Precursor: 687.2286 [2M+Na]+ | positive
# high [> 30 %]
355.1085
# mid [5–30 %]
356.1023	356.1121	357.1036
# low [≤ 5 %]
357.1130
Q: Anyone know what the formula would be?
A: C17H20N2O3S
Q: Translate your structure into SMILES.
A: O=C(NCCc1cscn1)c1ccc(OCC2CCCO2)cc1
Q: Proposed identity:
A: 4-[(oxolan-2-yl)methoxy]-N-[2-(1,3-thiazol-4-yl)ethyl]benzamide
Q: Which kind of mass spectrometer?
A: Bruker timsTOF Pro 2
Q: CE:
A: 60 eV
Q: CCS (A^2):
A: 270.9
